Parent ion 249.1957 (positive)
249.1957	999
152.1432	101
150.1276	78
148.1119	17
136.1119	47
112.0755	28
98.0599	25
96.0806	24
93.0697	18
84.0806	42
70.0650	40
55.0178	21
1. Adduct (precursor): [M+H]+
2. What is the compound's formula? C15H24N2O
3. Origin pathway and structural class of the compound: Alkaloids / Lysine alkaloids / Quinolizidine alkaloids
4. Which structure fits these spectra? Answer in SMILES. C1CCC2C3CCCN4CCCC(CN2C1=O)C34
5. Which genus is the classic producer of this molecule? Sophora
6. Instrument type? Orbitrap ID-X, MSn scans merged into one pseudo-MS2
7. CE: NCE 20/40/60 merged
